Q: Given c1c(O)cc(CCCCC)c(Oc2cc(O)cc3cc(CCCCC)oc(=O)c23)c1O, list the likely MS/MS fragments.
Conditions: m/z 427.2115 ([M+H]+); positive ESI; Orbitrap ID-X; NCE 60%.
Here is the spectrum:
55.0541 3 C4H7+
67.0541 8 C5H7+
68.9969 7
81.0697 8 C6H9+
95.0491 4 C6H7O+
95.0854 11 C7H11+
123.0441 13 C7H7O2+
124.0520 7 C7H8O2+
150.0314 100 C8H6O3+
163.0394 12 C9H7O3+
164.0472 4 C9H8O3+
177.0554 4 C10H9O3+
187.0759 3 C12H11O2+
192.0423 13 C10H8O4+
197.0604 6 C13H9O2+
205.0503 4 C11H9O4+
212.0838 3 C14H12O2+
215.0714 12 C13H11O3+
249.1130 5 C14H17O4+
261.1132 7
